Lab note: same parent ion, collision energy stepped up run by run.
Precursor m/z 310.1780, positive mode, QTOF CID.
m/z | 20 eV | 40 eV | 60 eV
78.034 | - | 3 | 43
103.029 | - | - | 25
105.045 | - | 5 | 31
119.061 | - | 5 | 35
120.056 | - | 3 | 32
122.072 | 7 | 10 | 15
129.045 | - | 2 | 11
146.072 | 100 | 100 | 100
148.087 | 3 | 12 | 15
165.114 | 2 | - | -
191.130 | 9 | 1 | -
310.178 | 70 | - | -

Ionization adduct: [M+H]+. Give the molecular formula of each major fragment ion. 148.087 C8H10N3+, 146.072 C8H8N3+, 129.045 C8H5N2+, 122.072 C6H8N3+, 120.056 C6H6N3+, 119.061 C7H7N2+, 105.045 C6H5N2+, 103.029 C6H3N2+. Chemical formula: C16H19N7. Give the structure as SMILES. c1cnc(NCCN2CCN(c3ncccn3)CC2)c(C#N)c1.
